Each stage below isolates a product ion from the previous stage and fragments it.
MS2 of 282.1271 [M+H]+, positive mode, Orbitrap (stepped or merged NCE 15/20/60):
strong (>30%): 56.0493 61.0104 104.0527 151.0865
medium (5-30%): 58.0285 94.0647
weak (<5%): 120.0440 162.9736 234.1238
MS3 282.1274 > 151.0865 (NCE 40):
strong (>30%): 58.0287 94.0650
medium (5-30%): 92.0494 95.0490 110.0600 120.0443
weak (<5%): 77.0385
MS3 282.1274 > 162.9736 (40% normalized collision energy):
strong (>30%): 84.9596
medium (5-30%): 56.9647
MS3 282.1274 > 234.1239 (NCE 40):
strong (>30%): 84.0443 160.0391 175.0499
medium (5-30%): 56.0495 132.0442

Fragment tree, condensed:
C13H20N3O2S+ -(C5H9NOS)-> C8H11N2O+
C13H20N3O2S+ -(CH4S)-> C12H16N3O2+
Formula: C13H19N3O2S
Smiles: CNC(=O)c1cccc(NC(=O)C(N)CCSC)c1
